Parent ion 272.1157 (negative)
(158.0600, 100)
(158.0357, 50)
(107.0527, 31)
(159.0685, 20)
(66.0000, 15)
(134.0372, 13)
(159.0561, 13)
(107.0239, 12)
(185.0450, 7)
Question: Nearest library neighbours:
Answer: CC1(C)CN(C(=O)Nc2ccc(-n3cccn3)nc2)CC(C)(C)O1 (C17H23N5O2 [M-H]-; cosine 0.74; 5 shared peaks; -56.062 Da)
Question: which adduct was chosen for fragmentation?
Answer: [M-H]-
Question: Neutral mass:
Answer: 273.1226
Question: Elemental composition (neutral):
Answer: C13H15N5O2
Question: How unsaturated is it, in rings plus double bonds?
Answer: 9
Question: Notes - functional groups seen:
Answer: urea; pyridine; morpholine; pyrazole
Question: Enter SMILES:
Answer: O=C(Nc1ccc(-n2cccn2)nc1)N1CCOCC1
Question: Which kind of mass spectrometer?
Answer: Bruker timsTOF Pro 2
Question: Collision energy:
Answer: 60 eV
Question: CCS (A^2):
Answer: 166.1
